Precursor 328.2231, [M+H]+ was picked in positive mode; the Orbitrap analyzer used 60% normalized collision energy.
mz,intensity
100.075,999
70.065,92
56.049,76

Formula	C16H29N3O4
Fragments	100.075 C5H10NO+, 70.065 C4H8N+, 56.049 C3H6N+
Smiles	CC(C)CC(C(=O)O)N1CCN(C(=O)CN2CCOCC2)CC1
